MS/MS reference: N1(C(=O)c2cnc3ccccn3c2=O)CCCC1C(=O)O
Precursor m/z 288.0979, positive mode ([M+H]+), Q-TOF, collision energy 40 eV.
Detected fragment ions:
78.034 770 C5H4N+
105.045 999
147.056 59 C8H7N2O+
173.035 905 C9H5N2O2+
